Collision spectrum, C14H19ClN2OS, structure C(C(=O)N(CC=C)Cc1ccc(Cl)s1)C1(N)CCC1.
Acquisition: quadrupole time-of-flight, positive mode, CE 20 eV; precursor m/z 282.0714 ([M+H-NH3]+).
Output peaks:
TALL, > 30 %:
130.972 [C5H4ClS+]
MEDIUM, 5–30 %:
81.071 [C6H9+], 91.054, 164.107 [C10H14NO+], 282.073 [C14H17ClNOS+]
